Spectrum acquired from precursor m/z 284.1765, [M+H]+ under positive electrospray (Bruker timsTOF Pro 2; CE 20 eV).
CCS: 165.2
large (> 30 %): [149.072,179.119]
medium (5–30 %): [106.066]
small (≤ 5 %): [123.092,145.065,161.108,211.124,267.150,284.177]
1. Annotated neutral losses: H3N (ammonia) to 267.150
2. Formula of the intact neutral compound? C17H21N3O
3. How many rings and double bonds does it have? 9
4. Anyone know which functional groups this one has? amide; primary amine; benzene ring; pyridine
5. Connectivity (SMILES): CC(C(=O)NCCc1ccccn1)C(N)c1ccccc1
